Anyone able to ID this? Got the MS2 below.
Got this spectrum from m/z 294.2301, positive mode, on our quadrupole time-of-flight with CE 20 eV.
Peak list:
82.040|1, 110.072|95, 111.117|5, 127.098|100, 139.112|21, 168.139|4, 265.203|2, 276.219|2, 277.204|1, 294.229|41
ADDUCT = [M+H]+
FORMULA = C15H27N5O
SMILES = CCn1ncc(CNC(=O)C(CN)C2CCCCCC2)n1
NAME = 3-amino-2-cycloheptyl-N-[(2-ethyl-2H-1,2,3-triazol-4-yl)methyl]propanamide
